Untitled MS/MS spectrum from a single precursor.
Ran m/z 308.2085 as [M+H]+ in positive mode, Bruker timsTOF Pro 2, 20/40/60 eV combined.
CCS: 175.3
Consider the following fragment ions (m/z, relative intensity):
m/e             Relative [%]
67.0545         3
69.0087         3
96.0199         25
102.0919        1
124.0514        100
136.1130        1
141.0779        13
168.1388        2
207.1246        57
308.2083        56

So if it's [M+H]+, the molecule itself is 308.2085 - 1.0073 = 307.2012 Da.
Of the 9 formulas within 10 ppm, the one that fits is C15H25N5O2 (+1.3 ppm, RDBE 6).
Explained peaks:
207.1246 C10H15N4O+, loss of C5H11NO
141.0779 C5H9N4O+, loss of C10H17NO
124.0514 C5H6N3O+, loss of C10H20N2O
96.0199 C3H2N3O+, loss of C12H24N2O
Explained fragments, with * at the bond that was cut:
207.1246 *C1CCCC1NC(=O)c1cnn(CC)n1
141.0779 *NC(=O)c1cnn(CC)n1
124.0514 *C(=O)c1cnn(CC)n1
96.0199 *C(=O)c1cnn(*)n1
This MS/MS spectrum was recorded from N1(C2CCCC2NC(=O)c2cnn(CC)n2)CCC(OC)C1, which has the formula C15H25N5O2.
Isomers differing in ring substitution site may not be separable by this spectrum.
